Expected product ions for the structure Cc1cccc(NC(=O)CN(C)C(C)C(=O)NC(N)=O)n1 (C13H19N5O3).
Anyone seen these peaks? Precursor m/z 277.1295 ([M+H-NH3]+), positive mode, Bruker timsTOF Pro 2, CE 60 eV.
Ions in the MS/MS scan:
Major (above 30% of base peak): 92.050 [C6H6N+] / 121.077 [C7H9N2+]. Moderate (5-30%): 65.039 / 70.066 [C4H8N+] / 94.065 [C6H8N+] / 109.077 [C6H9N2+] / 113.072 [C5H9N2O+] / 135.056 [C7H7N2O+] / 135.093 / 149.071 [C8H9N2O+]. Minor (below 5%): 80.051 [C5H6N+] / 84.045 [C4H6NO+].
